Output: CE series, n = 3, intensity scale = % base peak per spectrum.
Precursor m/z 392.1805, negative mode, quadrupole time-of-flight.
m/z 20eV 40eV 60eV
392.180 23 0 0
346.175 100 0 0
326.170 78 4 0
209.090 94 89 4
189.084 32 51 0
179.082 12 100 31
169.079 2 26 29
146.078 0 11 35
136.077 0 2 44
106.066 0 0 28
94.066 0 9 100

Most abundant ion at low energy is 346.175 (C16H23F3N3O2-); at high energy it is 94.066 (C6H8N-).
ADDUCT	[M+HCOO]-
FRAGMENTS	346.175 C16H23F3N3O2-; 209.090 C8H12F3N2O-; 189.084 C8H11F2N2O-; 179.082 C9H11N2O2-; 146.078 C7H10F2N-; 136.077 C8H10NO-; 106.066 C7H8N-; 94.066 C6H8N-
FORMULA	C16H24F3N3O2
SMILES	O=C1CC2(NC(=O)NC(C3CCCC3)C(F)(F)F)CCCCC2N1
NAME	rac-3-[(3aR,7aS)-2-oxo-octahydro-1H-indol-3a-yl]-1-(1-cyclopentyl-2,2,2-trifluoroethyl)urea
